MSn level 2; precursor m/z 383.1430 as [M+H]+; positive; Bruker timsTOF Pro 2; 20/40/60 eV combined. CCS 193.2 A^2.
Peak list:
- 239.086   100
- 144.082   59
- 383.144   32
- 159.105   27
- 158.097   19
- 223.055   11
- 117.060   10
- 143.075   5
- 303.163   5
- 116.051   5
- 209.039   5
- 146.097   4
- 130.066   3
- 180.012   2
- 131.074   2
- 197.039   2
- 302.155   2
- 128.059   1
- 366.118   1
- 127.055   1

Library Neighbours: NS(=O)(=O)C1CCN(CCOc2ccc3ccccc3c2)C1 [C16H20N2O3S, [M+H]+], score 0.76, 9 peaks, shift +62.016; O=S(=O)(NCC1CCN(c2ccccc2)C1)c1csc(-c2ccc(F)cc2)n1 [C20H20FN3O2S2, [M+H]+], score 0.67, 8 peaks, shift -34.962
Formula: C21H22N2O3S
Smiles: c1ccc2c(OCCN3c4ccc(S(N)(=O)=O)cc4CC3C)cccc2c1
